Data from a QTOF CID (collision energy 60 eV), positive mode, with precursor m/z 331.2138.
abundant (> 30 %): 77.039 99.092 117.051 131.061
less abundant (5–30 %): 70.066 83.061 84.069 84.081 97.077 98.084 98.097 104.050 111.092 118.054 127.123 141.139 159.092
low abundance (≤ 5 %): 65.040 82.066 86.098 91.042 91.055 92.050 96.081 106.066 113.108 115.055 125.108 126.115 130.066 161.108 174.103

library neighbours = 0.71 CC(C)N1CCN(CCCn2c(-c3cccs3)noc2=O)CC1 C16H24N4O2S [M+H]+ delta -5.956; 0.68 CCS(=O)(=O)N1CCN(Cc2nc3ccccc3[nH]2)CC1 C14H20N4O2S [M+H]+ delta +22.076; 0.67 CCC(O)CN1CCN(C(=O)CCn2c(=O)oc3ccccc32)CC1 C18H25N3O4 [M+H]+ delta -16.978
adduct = [M+H]+
neutral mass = 330.2056
formula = C18H26N4O2
diagnostic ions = 77.039 = phenyl
smiles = C1CN(CCCn2c(-c3ccccc3)noc2=O)CCN1C(C)C
